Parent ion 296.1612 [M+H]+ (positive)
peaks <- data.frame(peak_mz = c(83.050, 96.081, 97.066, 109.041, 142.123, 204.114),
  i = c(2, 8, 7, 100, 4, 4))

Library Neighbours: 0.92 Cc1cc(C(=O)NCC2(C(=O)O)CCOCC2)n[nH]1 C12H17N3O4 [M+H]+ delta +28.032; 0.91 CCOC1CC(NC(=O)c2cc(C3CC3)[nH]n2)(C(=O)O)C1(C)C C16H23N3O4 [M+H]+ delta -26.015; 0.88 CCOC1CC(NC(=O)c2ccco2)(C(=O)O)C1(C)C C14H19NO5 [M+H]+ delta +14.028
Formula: C14H21N3O4
Fragments: 109.041 C5H5N2O+; 97.066 C6H9O+; 96.081 C6H10N+
Rdbe: 6
Groups: carboxylic acid, amide, pyrazole
Smiles: CCOC1CC(NC(=O)c2cc(C)[nH]n2)(C(=O)O)C1(C)C
Name: 3-ethoxy-2,2-dimethyl-1-(5-methyl-1H-pyrazole-3-amido)cyclobutane-1-carboxylic acid
Instrument: Bruker timsTOF Pro 2
Collision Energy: 40 eV
Ccs: 166.7
